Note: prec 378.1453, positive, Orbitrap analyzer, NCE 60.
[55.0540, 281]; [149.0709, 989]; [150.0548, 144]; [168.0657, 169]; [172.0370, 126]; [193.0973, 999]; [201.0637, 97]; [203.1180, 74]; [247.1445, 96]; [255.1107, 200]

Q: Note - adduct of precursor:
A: [M+Na]+
Q: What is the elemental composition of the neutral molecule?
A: C16H25N3O4S
Q: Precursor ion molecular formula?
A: C16H25N3NaO4S+
Q: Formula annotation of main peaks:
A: 255.1107 C13H16N2NaO2+; 247.1445 C14H19N2O2+; 201.0637 C9H10N2NaO2+; 193.0973 C10H13N2O2+; 172.0370 C8H7NNaO2+; 150.0548 C8H8NO2+; 149.0709 C8H9N2O+; 55.0540 C4H7+
Q: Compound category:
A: Pyridines and derivatives / Pyridinecarboxylic acids and derivatives
Q: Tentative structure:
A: Cc1cc(C)n(CC2CC2)c(=O)c1C(=O)NCCS(=O)(=O)N(C)C
Q: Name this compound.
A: 1-(cyclopropylmethyl)-N-[2-(dimethylsulfamoyl)ethyl]-4,6-dimethyl-2-oxo-1,2-dihydropyridine-3-carboxamide
